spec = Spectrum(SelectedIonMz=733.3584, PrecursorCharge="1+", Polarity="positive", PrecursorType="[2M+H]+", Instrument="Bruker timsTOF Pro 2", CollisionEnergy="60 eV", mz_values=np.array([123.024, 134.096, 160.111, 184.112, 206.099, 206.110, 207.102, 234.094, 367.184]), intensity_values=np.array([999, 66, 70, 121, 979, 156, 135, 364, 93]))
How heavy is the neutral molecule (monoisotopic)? 366.1744
Which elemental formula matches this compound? C22H23FN2O2
Elemental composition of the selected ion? C44H47F2N4O4+
What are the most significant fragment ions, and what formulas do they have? 184.112 C13H14N+; 160.111 C11H14N+; 134.096 C9H12N+; 123.024 C7H4FO+
Ring/double-bond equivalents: 12
Which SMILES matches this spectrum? c1cc(NC(=O)C2CCN(C(=O)c3ccc(F)cc3)CC2)cc2c1CCC2
